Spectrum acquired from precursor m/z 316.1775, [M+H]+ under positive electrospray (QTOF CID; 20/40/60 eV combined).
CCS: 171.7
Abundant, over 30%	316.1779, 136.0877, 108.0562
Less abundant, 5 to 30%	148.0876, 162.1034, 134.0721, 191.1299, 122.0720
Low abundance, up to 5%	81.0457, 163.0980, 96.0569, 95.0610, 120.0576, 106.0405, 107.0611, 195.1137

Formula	C16H21N5O2
Groups	tertiary amine, aniline nitrogen
Smiles	c1cnnc(N2CCCN(Cc3noc4c3COCC4)CC2)c1
